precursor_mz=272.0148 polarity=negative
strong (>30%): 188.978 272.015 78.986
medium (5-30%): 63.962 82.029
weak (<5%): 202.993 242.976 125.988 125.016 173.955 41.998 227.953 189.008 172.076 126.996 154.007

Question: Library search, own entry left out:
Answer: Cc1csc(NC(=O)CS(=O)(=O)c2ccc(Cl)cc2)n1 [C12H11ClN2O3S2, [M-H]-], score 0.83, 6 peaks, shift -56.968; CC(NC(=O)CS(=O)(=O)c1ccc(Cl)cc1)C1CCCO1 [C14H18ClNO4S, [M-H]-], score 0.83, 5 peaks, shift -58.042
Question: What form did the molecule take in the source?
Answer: [M-H]-
Question: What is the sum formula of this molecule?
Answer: C11H12ClNO3S
Question: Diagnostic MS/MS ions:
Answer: 41.998 = cyanate
Question: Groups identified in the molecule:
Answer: amide, sulfone, benzene ring, aryl chloride
Question: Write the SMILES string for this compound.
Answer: CS(=O)(=O)c1cc(C(=O)NC2CC2)ccc1Cl
Question: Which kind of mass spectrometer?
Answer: Orbitrap ID-X
Question: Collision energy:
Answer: stepped or merged NCE 20/30/60
